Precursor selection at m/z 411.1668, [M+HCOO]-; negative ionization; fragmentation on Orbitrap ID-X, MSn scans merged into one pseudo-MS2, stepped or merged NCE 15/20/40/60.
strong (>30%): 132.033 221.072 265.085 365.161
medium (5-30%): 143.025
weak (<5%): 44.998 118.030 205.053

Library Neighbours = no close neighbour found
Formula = C20H22N4O3
Fragments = 365.161 C20H21N4O3-; 143.025 C8H3N2O-; 132.033 C7H4N2O-; 118.030 C7H4NO-
Neutral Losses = CH2O2 (formic acid from the adduct) to 365.161
Smiles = C1COCCN1Cc1noc2ccc(NC(=O)NCc3ccccc3)cc12
